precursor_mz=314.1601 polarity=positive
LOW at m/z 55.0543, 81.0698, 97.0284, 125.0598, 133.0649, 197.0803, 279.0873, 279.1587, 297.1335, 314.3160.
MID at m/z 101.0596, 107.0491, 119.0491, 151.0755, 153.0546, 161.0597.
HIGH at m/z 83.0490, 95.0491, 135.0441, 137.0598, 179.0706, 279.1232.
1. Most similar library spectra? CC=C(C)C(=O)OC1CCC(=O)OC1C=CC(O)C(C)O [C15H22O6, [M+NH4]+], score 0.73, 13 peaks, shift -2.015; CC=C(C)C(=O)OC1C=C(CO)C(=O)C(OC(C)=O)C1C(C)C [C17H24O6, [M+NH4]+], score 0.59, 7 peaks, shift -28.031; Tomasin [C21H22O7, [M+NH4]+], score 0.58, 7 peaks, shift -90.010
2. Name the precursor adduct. [M+NH4]+
3. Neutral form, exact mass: 296.1260
4. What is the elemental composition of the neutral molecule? C15H20O6
5. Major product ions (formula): 279.1232 C15H19O5+, 179.0706 C10H11O3+, 137.0598 C8H9O2+, 135.0441 C8H7O2+, 119.0491 C8H7O+, 107.0491 C7H7O+, 95.0491 C6H7O+, 83.0490 C5H7O+
6. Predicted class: Organoheterocyclic compounds > Pyrans > Pyranones and derivatives
7. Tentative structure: O=C(OC1C=CC(=O)OC1C=CC(O)C(C)O)C(C)=CC
8. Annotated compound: Phomopsolide B
9. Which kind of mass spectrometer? Orbitrap ID-X
10. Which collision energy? NCE 15
